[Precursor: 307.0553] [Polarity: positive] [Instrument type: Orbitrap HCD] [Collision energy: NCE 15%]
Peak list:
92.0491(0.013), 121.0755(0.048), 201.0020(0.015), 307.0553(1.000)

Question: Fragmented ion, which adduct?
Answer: [M+H]+
Question: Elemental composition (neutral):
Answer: C13H15BrN4
Question: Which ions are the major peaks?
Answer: 121.0755 C7H9N2+
Question: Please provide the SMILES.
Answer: Brc1cnn(CC2CN(Cc3cccnc3)C2)c1
